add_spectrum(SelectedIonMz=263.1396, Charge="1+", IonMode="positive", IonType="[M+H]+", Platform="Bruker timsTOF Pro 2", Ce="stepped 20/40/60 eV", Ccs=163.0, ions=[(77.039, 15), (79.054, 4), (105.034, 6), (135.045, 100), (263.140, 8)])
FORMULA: C14H18N2O3
NAME: N-[(1,3-dioxaindan-5-yl)methyl]-N-methylpyrrolidine-3-carboxamide
SMILES: CN(Cc1ccc2c(c1)OCO2)C(=O)C1CCNC1
